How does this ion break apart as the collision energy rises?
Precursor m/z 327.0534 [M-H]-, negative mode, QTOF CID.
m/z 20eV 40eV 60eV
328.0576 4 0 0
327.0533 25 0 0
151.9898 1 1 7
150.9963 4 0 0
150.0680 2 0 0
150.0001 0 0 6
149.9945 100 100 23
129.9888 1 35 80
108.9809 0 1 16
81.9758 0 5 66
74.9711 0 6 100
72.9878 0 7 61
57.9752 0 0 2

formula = C13H11F3N4OS
smiles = O=C(Nc1nnc(C(F)F)s1)NC1CC1c1ccc(F)cc1
